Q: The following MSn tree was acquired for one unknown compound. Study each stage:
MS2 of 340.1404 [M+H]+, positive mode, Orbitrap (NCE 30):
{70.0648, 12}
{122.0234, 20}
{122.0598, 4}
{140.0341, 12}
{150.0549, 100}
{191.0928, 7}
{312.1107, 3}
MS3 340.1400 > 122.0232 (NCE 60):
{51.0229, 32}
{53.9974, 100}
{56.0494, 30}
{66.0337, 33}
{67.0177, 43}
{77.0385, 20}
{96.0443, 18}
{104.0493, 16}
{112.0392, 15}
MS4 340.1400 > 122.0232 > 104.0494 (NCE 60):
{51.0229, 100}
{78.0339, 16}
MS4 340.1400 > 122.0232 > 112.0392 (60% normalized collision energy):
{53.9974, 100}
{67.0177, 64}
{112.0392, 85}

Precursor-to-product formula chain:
C17H18N5O3+ -(C11H14N4O)-> C6H4NO2+
FORMULA	C17H17N5O3
SMILES	CCOc1ncccc1C(=O)N1CCC(Oc2nccnc2C#N)C1
